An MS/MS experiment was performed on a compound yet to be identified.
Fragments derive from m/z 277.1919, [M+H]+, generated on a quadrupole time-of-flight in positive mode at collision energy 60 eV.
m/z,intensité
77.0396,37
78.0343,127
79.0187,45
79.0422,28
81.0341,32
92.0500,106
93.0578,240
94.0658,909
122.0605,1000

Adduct [M+H]+ -> M = 277.1919 - 1.0073 = 276.1846 Da
8 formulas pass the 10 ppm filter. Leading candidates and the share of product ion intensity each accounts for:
C9H24N8S +0.6 ppm, 89%
C13H25FN2O3 -1.1 ppm, 42%
C16H24N2O2 +3.1 ppm, 100%
C9H21FN8O +8.6 ppm, 49%
Record: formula C16H24N2O2; mass accuracy +3.1 ppm; RDBE 6; chosen by fragment support.
Peak-by-peak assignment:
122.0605 C7H8NO+, loss of C9H17NO
94.0658 C6H8N+, loss of C10H17NO2
93.0578 C6H7N+, loss of C10H18NO2
92.0500 C6H6N+, loss of C10H19NO2
81.0341 C5H5O+, loss of C11H20N2O
79.0187 C5H3O+, loss of C11H22N2O
78.0343 C5H4N+, loss of C11H21NO2
77.0396 C6H5+, loss of C10H20N2O2
Substructures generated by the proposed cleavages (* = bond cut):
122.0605 *Cc1ccc(OC)nc1
94.0658 *Cc1ccc(*)nc1
93.0578 *Cc1ccc(*)nc1
92.0500 *Cc1ccc(*)nc1
Confirmed: COc1ccc(CNC2C3CCCOC3C2(C)C)cn1 (C16H24N2O2).
